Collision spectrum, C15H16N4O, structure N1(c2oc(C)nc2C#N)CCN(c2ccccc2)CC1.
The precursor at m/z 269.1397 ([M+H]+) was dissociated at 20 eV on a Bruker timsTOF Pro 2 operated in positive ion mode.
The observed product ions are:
120.0812 6 C8H10N+
160.1001 8 C10H12N2+
161.1077 17 C10H13N2+
164.0823 8 C8H10N3O+
228.1138 12 C13H14N3O+
241.1448 5 C14H17N4+
242.1287 6 C14H16N3O+
269.1404 100 C15H17N4O+
